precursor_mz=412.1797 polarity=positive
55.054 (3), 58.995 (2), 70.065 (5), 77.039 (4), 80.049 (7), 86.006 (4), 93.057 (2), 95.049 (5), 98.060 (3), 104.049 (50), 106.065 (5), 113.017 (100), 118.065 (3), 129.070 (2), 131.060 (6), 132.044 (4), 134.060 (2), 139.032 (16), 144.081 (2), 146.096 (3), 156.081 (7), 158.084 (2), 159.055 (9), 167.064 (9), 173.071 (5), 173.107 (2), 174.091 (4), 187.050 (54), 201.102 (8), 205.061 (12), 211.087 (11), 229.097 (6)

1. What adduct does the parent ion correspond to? [M+H]+
2. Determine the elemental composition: C21H25N5O2S
3. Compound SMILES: s1ccnc1N1CCC(NC(=O)c2nn(-c3ccccc3)cc2OCCC)CC1
4. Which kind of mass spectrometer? Orbitrap ID-X
5. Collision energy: NCE 60%
